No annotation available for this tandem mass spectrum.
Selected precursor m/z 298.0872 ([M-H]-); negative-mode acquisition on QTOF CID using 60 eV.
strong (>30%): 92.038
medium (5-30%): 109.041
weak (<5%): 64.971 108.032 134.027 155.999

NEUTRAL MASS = 299.0940
FORMULA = C12H17N3O4S
SMILES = O=C(O)CCNc1cc(S(=O)(=O)N2CCCC2)ccn1
